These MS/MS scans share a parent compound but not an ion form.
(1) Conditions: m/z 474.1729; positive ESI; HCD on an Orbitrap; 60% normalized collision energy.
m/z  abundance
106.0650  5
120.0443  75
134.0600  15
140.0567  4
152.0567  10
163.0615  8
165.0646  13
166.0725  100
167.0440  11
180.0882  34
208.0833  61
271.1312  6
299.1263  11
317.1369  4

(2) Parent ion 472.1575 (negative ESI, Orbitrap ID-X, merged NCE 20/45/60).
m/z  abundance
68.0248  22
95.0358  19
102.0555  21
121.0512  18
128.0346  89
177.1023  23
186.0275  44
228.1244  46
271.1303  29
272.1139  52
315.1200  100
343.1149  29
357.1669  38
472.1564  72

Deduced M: 473.1656 from 474.1729 as [M+H]+; 473.1648 from 472.1575 as [M-H]-.
FORMULA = C20H23N7O7
FRAGMENTS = from the [M+H]+ precursor, 208.0833 C8H10N5O2+, 180.0882 C7H10N5O+, 166.0725 C6H8N5O+, 134.0600 C8H8NO+, 120.0443 C7H6NO+
CLASS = Pterins and derivatives
NAME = Calcium levofolinate
SMILES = Nc1nc(=O)c2c([nH]1)NCC(CNc1ccc(C(=O)NC(CCC(=O)O)C(=O)O)cc1)N2C=O
MAIN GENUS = Homo
